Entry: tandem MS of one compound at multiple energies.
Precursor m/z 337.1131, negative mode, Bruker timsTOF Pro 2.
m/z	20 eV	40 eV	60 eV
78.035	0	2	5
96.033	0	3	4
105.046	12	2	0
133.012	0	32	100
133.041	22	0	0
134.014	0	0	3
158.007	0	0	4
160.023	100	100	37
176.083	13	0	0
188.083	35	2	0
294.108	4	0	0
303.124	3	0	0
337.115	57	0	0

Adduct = [M-H]-
Fragments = 176.083 C9H10N3O-; 160.023 C9H6NS-; 133.041 C7H5N2O-; 105.046 C6H5N2-
Formula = C18H18N4OS
Name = 3-[1-(4-phenyl-1,3-thiazol-2-yl)ethyl]-1-[(pyridin-3-yl)methyl]urea
Smiles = c1ccccc1-c1csc(C(C)NC(=O)NCc2cccnc2)n1
